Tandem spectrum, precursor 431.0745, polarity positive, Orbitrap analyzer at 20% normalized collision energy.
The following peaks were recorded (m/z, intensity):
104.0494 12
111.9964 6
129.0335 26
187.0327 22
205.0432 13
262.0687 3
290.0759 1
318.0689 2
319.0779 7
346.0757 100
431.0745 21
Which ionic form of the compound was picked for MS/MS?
[M+H]+
Formula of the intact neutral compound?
C21H14N6OS2
Which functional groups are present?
benzene ring; pyrazole; thiazole
Known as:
BTSA1
Annotation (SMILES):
O=c1c(N=Nc2nccs2)c(-c2ccccc2)[nH]n1-c1nc(-c2ccccc2)cs1
